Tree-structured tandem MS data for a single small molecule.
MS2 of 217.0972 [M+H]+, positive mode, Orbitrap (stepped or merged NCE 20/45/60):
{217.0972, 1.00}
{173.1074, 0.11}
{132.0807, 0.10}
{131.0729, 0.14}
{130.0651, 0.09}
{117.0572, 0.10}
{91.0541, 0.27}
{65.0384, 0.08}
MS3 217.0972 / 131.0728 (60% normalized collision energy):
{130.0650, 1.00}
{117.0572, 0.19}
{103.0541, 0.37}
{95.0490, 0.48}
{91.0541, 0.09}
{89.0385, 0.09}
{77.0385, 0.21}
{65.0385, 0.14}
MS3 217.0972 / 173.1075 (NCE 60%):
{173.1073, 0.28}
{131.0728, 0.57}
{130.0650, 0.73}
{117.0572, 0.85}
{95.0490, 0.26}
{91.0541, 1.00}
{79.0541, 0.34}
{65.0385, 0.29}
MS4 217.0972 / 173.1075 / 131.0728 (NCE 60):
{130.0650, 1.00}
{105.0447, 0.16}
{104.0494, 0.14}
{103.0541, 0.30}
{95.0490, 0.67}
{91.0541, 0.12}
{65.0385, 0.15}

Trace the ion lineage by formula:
C12H13N2O2+, minus CO2 gives C11H13N2+, minus C2H4N gives C9H9N+
Composition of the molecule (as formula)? C12H12N2O2
Output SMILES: Cc1ccccc1-n1ncc(C(=O)O)c1C
